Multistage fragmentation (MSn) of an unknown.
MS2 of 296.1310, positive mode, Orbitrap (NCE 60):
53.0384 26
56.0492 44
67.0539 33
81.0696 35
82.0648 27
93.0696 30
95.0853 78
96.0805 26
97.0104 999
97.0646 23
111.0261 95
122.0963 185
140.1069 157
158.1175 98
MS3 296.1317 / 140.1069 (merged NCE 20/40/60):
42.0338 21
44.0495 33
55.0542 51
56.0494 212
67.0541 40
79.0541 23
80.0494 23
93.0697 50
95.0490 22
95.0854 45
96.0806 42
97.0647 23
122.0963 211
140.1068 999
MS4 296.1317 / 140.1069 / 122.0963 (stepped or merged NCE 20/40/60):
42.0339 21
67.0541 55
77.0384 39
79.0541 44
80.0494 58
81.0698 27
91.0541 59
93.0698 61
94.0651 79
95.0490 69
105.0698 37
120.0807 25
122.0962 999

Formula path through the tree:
C15H22NO3S+, minus C7H8O2S gives C8H14NO+, minus H2O gives C8H12N+
- Precursor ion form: [M+H]+
- Which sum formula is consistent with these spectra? C15H21NO3S
- Structure, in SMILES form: C(Cc1cccs1)C(=O)N1CCC(CCC(=O)O)CC1
